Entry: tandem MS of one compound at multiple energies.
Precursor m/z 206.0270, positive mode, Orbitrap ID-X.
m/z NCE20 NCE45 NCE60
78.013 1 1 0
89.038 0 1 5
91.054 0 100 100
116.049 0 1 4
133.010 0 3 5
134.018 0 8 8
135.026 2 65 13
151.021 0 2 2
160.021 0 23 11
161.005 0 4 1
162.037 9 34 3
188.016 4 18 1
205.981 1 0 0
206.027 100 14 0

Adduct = [M+H]+
Fragments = 188.016 C10H6NOS+; 162.037 C9H8NS+; 160.021 C9H6NS+
Formula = C10H7NO2S
Smiles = O=C(O)c1cccc(-c2cscn2)c1
Name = 3-(1,3-thiazol-4-yl)benzoic acid
